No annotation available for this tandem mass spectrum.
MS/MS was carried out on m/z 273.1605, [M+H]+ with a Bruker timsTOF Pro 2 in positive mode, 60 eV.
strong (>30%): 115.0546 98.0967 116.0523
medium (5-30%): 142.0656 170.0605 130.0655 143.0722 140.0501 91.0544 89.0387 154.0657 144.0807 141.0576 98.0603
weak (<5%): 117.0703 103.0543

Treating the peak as [M+H]+ leaves a neutral of 273.1605 - 1.0073 = 272.1532 Da.
Entry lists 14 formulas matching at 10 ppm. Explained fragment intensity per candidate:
C7H22FN6O2P +2.3 ppm, 75%
C16H20N2O2 +2.7 ppm, 86%
C11H21ClN6 +5.9 ppm, 22%
C9H17FN8O +8.4 ppm, 48%
The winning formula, C16H20N2O2, shows a +2.7 ppm deviation and RDBE 8.
Explaining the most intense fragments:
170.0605 C11H8NO+, loss of C5H13NO
143.0722 C10H9N+, loss of C6H12NO2
142.0656 C10H8N+, loss of C6H13NO2
130.0655 C9H8N+, loss of C7H13NO2
115.0546 C9H7+, loss of C7H14N2O2
Proposed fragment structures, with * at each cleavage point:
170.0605 *CCn1c(C(*)=O)cc2ccccc21
143.0722 *CCn1c(*)cc2ccccc21
142.0656 *CCn1c(*)cc2ccccc21
130.0655 *Cn1c(*)cc2ccccc21
Output: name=1-(2-methoxyethyl)-2-(pyrrolidine-1-carbonyl)-1H-indole; formula=C16H20N2O2; smiles=COCCn1c(C(=O)N2CCCC2)cc2ccccc21
